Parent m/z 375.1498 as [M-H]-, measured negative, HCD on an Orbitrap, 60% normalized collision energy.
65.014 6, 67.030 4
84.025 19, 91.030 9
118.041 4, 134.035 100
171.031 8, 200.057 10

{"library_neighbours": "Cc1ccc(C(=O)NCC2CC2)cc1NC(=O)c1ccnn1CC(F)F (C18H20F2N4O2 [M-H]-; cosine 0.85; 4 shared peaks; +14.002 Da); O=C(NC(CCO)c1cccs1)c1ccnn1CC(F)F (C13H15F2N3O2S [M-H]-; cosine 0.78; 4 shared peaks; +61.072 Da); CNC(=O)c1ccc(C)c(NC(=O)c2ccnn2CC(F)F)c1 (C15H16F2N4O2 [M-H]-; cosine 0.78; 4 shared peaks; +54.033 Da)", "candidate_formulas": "C16H18F2N8O (-0.2 ppm), C17H26ClFN2O4 (+1.5 ppm), C20H25ClF4 (-2.7 ppm), C17H29ClN2O3S (-4.4 ppm); 49 CHNOPSFCl formulas within 5 ppm", "formula": "C16H18F2N8O", "fragments": "200.057 C9H6N5O-; 171.031 C8H3N4O-; 134.035 C6H4N3O-; 91.030 C5H3N2-; 65.014 C3HN2-", "smiles": "O=C(Nc1cnn(Cc2nnc3n2CCCC3)c1)c1ccnn1CC(F)F"}
